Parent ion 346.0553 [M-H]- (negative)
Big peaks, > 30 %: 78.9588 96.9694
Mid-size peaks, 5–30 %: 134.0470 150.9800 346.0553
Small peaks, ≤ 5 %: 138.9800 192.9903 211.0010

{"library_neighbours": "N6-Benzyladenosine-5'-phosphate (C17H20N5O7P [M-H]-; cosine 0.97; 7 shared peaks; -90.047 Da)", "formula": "C10H14N5O7P", "np_class": "Carbohydrates > Nucleosides", "smiles": "Nc1ncnc2c1ncn2C1OC(COP(=O)(O)O)C(O)C1O", "name": "5'-adenylic acid", "reported_from": "Homo sapiens, Caenorhabditis elegans, Phaseolus vulgaris, Arabidopsis thaliana", "instrument": "Orbitrap ID-X", "collision_energy": "NCE 30"}
